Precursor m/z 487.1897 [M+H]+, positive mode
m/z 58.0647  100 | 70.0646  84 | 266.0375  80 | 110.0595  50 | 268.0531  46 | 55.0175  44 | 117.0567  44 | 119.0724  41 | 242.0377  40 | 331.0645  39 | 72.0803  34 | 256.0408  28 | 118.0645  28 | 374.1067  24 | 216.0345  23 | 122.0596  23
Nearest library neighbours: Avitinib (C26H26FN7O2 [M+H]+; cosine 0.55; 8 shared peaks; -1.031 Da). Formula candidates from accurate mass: C24H28FN4O4P (-1.6 ppm), C26H28F6S (+1.7 ppm), C26H26N6O2S (-2.8 ppm), C19H33Cl2F5N2O2 (-3.1 ppm), C20H31ClF4N4OS (-3.9 ppm); 164 CHNOPSFCl formulas within 5 ppm. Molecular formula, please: C26H26N6O2S. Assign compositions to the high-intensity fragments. 268.0531 C14H10N3OS+; 266.0375 C14H8N3OS+; 110.0595 C6H8NO+; 70.0646 C4H8N+; 58.0647 C3H8N+. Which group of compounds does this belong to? Piperazines. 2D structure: C=CC(=O)Nc1cccc(Oc2nc(Nc3ccc(N4CCN(C)CC4)cc3)nc3ccsc23)c1. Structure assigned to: Olmutinib. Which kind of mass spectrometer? Orbitrap ID-X. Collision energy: NCE 60%.
